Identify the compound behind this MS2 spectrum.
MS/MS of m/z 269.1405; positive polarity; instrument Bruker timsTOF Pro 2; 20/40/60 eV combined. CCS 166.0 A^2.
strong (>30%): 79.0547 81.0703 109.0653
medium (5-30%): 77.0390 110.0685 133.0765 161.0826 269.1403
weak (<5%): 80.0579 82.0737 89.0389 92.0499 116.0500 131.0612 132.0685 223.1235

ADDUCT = [M+H]+
FORMULA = C15H16N4O
SMILES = O=C(Nc1ccccc1-n1ccnn1)C1C2CCCC21
